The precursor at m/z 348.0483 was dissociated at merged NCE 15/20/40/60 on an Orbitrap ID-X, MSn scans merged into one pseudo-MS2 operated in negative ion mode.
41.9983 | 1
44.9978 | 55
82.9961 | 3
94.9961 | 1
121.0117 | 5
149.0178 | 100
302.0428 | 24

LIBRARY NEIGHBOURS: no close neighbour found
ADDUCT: [M+HCOO]-
NEUTRAL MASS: 303.0500
FORMULA: C14H13N3OS2
SMILES: c1cscc1-c1ccn(CCNC(=O)c2ccsc2)n1
